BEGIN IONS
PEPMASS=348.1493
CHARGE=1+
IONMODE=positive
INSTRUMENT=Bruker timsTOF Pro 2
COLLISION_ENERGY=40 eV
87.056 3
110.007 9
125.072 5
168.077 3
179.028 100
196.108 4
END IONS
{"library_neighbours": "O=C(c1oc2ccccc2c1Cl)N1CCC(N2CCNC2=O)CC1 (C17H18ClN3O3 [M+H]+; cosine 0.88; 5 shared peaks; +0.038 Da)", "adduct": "[M+H]+", "neutral_mass": "347.1416", "candidate_formulas": "C12H24ClF2N3O4 (-0.9 ppm), C16H21N5O2S (+1.2 ppm), C13H27F2NO3S2 (+5.7 ppm), C17H22N3O3P (+6.2 ppm), C14H20F3N5S (+8.3 ppm); 63 CHNOPSFCl formulas within 10 ppm", "formula": "C16H21N5O2S", "fragments": "196.108 C9H14N3O2+; 179.028 C8H7N2OS+; 168.077 C7H10N3O2+; 125.072 C6H9N2O+", "rdbe": "9", "smiles": "Cc1nn(C)c2sc(C(=O)N3CCC(N4CCNC4=O)CC3)cc12", "name": "1-(1-{1,3-dimethyl-1H-thieno[2,3-c]pyrazole-5-carbonyl}piperidin-4-yl)imidazolidin-2-one"}
